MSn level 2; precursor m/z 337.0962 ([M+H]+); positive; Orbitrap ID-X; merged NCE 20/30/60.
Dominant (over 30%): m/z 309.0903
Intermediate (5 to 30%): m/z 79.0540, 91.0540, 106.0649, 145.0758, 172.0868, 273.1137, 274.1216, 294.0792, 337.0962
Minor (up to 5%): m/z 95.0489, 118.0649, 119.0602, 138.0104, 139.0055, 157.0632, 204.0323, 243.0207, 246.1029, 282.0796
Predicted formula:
C17H13ClN6
2D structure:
Cc1ccc(-n2nnnc2-c2cnn(-c3ccc(Cl)cc3)c2)cc1
